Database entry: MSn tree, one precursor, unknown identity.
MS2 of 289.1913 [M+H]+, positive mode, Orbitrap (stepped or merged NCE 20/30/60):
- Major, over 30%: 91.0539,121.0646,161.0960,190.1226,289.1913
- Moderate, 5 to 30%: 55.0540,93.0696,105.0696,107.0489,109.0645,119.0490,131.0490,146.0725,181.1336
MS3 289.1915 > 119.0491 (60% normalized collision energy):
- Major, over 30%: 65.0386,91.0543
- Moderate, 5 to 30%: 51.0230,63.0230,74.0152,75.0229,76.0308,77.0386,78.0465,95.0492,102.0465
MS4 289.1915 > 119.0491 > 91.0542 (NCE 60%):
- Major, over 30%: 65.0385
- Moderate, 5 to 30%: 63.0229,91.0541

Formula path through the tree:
C17H25N2O2+ -(C9H18N2O)-> C8H7O+ -(CO)-> C7H7+
Q: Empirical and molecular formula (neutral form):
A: C17H24N2O2
Q: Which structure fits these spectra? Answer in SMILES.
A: C1CC(c2ccccc2OC)N(CC(=O)NCC2CC2)C1
